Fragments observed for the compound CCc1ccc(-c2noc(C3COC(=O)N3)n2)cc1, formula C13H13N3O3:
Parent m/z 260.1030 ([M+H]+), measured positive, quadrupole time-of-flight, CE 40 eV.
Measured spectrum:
|| m/z || relative abundance ||
|| 79.0541 || 34 ||
|| 103.0548 || 25 ||
|| 105.0700 || 58 ||
|| 119.0602 || 30 ||
|| 120.0813 || 51 ||
|| 145.0764 || 21 ||
|| 147.0921 || 39 ||
|| 173.0707 || 100 ||
Collision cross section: 159.8
